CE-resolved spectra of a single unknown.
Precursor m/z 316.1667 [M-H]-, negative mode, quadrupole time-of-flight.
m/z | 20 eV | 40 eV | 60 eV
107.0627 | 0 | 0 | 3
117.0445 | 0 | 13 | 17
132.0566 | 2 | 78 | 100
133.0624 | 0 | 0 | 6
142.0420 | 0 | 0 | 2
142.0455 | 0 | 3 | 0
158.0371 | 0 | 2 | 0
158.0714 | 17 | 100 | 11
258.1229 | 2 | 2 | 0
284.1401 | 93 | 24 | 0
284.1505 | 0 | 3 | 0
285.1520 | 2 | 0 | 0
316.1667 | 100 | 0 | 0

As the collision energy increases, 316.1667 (C17H22N3O3-) gives way to 132.0566 (C7H6N3-) as the dominant ion.
Annotate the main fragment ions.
284.1401 C16H18N3O2-; 158.0714 C9H8N3-; 132.0566 C7H6N3-; 117.0445 C7H5N2-
Anyone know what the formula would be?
C17H23N3O3
Suggested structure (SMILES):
COCCn1c(NC(=O)C2CCC(O)CC2)nc2ccccc21
